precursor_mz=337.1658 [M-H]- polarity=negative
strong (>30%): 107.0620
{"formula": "C19H22N4O2", "fragments": "107.0620 C6H7N2-", "smiles": "Cc1cc(NC(=O)NCc2ccc(CN3CCCC3=O)cc2)ccn1", "instrument": "Bruker timsTOF Pro 2", "collision_energy": "40 eV", "ccs": "190.2"}
